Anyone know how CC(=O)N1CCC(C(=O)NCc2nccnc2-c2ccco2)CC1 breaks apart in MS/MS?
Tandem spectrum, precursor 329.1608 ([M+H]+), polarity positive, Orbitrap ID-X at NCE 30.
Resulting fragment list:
idx	MZ	Abund	Annotation
1	84.0806	100	C5H10N+
2	112.0755	1000	C6H10NO+
3	126.0911	222	C7H12NO+
4	131.0602	27	C8H7N2+
5	154.0860	209	C8H12NO2+
6	159.0551	418	C9H7N2O+
7	176.0818	349	C9H10N3O+
8	311.1501	67	C17H19N4O2+
9	329.1604	248	C17H21N4O3+
